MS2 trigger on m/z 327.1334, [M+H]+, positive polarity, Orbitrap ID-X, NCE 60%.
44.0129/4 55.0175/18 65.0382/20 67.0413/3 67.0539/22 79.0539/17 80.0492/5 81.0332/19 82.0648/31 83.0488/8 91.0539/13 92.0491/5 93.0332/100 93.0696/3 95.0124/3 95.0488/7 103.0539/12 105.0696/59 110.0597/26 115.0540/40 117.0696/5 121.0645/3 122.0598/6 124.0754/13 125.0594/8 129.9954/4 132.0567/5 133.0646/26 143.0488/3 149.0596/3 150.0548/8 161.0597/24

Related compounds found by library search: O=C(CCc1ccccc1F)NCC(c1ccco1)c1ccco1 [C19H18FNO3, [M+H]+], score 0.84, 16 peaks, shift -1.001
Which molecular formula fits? C18H18N2O4
Product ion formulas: 161.0597 C10H9O2+; 133.0646 C9H9O+; 115.0540 C9H7+; 110.0597 C6H8NO+; 105.0696 C8H9+; 93.0332 C6H5O+; 82.0648 C5H8N+; 67.0539 C5H7+
Connectivity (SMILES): COc1cccc(NC(=O)NCC(c2ccco2)c2ccco2)c1
Which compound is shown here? 1-(2,2-di(furan-2-yl)ethyl)-3-(3-methoxyphenyl)urea
